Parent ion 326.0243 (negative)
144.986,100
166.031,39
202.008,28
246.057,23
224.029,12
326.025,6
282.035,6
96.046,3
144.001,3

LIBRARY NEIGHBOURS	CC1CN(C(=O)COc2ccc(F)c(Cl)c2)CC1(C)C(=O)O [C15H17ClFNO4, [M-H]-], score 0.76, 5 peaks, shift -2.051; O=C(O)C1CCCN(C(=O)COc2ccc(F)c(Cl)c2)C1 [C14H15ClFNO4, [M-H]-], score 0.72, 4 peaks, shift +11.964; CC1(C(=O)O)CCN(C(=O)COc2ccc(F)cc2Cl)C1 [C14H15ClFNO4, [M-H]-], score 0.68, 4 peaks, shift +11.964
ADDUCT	[M-H]-
CANDIDATE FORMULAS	C14H11ClFNO5 (+1.8 ppm), C10H10ClN7O2S (+3.2 ppm), C12H16ClF2NOS2 (-4.3 ppm), C9H17ClF3NO2S2 (-7.8 ppm); 91 CHNOPSFCl formulas within 10 ppm
FORMULA	C14H11ClFNO5
RDBE	9
GROUPS	carboxylic acid; amide; benzene ring; furan; aryl fluoride; aryl chloride
SMILES	O=C(COc1ccc(F)cc1Cl)NCc1ccc(C(=O)O)o1
INSTRUMENT	Bruker timsTOF Pro 2
COLLISION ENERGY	20 eV
CCS	170.1
